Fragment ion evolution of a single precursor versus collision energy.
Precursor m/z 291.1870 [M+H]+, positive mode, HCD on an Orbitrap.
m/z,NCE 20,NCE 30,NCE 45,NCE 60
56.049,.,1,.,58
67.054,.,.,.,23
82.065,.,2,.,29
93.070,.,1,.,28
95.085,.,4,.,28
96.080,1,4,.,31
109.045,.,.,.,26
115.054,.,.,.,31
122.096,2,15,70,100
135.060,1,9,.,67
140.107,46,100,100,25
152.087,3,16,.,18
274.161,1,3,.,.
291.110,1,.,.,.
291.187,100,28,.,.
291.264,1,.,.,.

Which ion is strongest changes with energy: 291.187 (C17H24FN2O+) at the low end, 122.096 (C8H12N+) at the high end.
1. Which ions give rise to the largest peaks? 152.087 C9H11FN+; 140.107 C8H14NO+; 135.060 C9H8F+; 122.096 C8H12N+; 115.054 C9H7+; 109.045 C7H6F+; 96.080 C6H10N+; 95.085 C7H11+
2. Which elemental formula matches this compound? C17H23FN2O
3. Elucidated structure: O=C(CCC1CCNCC1)NC1CC1c1cccc(F)c1
